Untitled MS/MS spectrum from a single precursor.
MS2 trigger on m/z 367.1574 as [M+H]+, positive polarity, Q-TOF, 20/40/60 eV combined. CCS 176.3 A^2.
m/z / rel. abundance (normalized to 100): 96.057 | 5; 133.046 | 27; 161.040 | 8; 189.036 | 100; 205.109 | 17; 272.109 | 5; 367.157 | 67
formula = C20H19FN4O2
smiles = O=C(c1occc1-c1ccc(F)cc1)N1CCC(Nc2cccnn2)CC1
name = N-{1-[3-(4-fluorophenyl)furan-2-carbonyl]piperidin-4-yl}pyridazin-3-amine
